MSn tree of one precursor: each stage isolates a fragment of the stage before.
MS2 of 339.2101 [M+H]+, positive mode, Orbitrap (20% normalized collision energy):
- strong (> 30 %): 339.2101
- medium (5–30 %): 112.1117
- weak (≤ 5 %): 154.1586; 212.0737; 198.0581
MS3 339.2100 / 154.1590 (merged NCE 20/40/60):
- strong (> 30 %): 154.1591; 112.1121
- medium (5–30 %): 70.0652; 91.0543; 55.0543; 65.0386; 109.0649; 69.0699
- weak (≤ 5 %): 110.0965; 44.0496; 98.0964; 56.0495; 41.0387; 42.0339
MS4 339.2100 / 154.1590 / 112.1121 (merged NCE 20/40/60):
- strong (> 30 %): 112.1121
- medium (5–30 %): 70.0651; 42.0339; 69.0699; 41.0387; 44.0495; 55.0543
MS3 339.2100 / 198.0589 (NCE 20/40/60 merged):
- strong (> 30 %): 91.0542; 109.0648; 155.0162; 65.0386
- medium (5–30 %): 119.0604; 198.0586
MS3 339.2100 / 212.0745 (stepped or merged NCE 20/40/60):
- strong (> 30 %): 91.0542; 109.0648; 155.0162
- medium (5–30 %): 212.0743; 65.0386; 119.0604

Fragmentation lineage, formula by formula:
C18H31N2O2S+, minus C8H11NO2S gives C10H20N+, minus C3H6 gives C7H14N+
C18H31N2O2S+, minus C9H19N gives C9H12NO2S+
C18H31N2O2S+, minus C8H17N gives C10H14NO2S+
State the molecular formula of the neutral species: C18H30N2O2S
Predicted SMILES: CC1CCN(CCC(C)N(C)S(=O)(=O)c2cccc(C)c2)CC1
